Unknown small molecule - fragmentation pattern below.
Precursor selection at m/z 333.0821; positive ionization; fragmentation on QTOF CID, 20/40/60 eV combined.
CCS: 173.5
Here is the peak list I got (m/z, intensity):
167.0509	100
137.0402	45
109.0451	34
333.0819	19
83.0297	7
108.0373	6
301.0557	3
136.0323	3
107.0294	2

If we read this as [M+H]+, the neutral should be 333.0821 - 1.0073 = 332.0748 Da.
Q: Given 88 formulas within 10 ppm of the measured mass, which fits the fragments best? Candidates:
C16H19Cl2FO2 +0.6 ppm, 100%
C15H13FN4O2S +1.5 ppm, 100%
C10H8F4N8O -2.7 ppm, 100%
On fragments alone C15H13FN4O2S and C16H19Cl2FO2 are a draw. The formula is C15H13FN4O2S (+1.5 ppm, RDBE 11).
Main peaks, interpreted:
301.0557 C14H10FN4OS+, loss of methanol (CH4O)
167.0509 C9H8FO2+, loss of C6H6N4S
137.0402 C8H6FO+, loss of C7H8N4OS
109.0451 C7H6F+, loss of C8H8N4O2S; fluorobenzyl
108.0373 C7H5F+, loss of C8H9N4O2S
Identification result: methyl 4-fluoro-3-[({1-methyl-1H-pyrazolo[3,4-d]pyrimidin-4-yl}sulfanyl)methyl]benzoate (C15H13FN4O2S) with SMILES COC(=O)c1ccc(F)c(CSc2ncnc3c2cnn3C)c1.
